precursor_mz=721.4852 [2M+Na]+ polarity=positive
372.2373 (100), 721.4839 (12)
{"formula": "C18H31N5O2", "fragments": "372.2373 C18H31N5NaO2+", "instrument": "Bruker timsTOF Pro 2", "collision_energy": "20 eV", "ccs": "271.4"}
